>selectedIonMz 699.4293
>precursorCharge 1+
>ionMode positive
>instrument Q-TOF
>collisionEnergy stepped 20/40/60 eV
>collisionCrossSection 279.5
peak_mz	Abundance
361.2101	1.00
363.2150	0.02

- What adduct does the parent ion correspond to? [2M+Na]+
- Give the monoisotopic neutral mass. 338.2206
- State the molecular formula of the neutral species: C18H30N2O4
- For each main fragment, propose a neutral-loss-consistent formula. 361.2101 C18H30N2NaO4+
